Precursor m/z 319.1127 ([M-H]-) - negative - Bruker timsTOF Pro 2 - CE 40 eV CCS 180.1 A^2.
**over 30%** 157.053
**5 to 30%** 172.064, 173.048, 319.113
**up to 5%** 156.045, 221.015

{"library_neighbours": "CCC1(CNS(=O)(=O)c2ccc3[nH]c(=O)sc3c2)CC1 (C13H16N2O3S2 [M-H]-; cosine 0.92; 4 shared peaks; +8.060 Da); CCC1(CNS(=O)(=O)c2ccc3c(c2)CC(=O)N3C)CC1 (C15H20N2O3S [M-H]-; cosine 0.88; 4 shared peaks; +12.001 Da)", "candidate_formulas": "C16H20N2O3S (+1.6 ppm), C13H24ClF3OS (+3.5 ppm), C13H18F2N2O5 (+5.0 ppm), C17H21O4P (+7.0 ppm), C15H23Cl2FN2 (-7.0 ppm); 55 CHNOPSFCl formulas within 10 ppm", "formula": "C16H20N2O3S", "smiles": "CCC1(CNS(=O)(=O)c2ccc3[nH]c(=O)c(C)cc3c2)CC1"}
